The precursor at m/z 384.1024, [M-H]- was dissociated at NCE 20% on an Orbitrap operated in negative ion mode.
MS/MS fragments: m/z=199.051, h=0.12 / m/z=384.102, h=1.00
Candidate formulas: C13H18F3N3O7 (0.0 ppm), C19H19N3O4S (+0.1 ppm), C19H16F5NO2 (-1.2 ppm), C12H16FN9O3S (+4.1 ppm); 71 CHNOPSFCl formulas within 5 ppm
Formula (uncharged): C19H19N3O4S
What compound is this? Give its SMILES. CN(C)S(=O)(=O)c1ccc(C(=O)NCc2ccnc(-c3ccco3)c2)cc1
